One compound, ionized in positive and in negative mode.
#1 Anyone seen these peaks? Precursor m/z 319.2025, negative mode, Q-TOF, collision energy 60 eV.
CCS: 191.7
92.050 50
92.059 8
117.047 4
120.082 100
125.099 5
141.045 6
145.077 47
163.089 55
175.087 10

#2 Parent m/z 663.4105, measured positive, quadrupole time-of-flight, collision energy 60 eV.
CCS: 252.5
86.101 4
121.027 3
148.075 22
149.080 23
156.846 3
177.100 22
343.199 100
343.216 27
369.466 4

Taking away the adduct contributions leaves 320.2098 from 319.2025 as [M-H]-, 320.2106 from 663.4105 as [2M+Na]+.
- Candidate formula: C18H28N2O3
- Which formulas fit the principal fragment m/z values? from the [2M+Na]+ precursor, 343.199 C18H28N2NaO3+, 148.075 C9H10NO+
- SMILES: CC(C)(CNC(=O)c1cc2c([nH]1)CCCC2)C1(O)CCOCC1
